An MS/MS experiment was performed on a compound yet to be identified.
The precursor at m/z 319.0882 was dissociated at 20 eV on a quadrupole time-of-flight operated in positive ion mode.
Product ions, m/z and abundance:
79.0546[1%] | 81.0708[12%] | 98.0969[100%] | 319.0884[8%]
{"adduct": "[M+H]+", "formula": "C13H19ClN2O3S", "smiles": "COc1ccc(Cl)c(S(=O)(=O)NC2(CN)CCCC2)c1"}
